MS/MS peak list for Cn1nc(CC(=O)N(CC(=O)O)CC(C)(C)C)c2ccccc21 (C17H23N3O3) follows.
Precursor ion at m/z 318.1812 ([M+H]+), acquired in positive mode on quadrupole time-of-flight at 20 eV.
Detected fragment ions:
low [0-5%]: [248.1029]
mid [5-30%]: [272.1762]
high [30-100%]: [100.1126; 145.0766; 146.1181; 173.0714; 191.0819; 300.1716; 318.1821]
CCS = 178.1
